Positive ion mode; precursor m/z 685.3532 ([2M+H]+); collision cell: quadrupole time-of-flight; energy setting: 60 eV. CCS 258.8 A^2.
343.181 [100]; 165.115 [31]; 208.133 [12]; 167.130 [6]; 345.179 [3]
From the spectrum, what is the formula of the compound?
C15H26N4O3S
Interpreted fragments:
167.130 C8H15N4+; 165.115 C8H13N4+
Putative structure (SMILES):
CC(C)CCS(=O)(=O)CC(=O)N1CCn2c(nnc2C(C)C)C1
